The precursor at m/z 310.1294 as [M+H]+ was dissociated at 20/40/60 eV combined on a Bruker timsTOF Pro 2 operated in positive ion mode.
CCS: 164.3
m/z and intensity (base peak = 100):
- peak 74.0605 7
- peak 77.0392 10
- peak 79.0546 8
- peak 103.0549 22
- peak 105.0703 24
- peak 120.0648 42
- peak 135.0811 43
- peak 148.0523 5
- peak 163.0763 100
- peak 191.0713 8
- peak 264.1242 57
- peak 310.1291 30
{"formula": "C15H19NO6", "smiles": "OC(=O)C(C)(O)CNC(=O)C1COc2ccc(OC)cc2C1"}
